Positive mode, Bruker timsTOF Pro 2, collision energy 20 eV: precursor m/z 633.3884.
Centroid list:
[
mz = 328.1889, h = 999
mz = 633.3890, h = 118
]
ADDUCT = [2M+Na]+
FORMULA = C18H27NO3
FRAGMENTS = 328.1889 C18H27NNaO3+
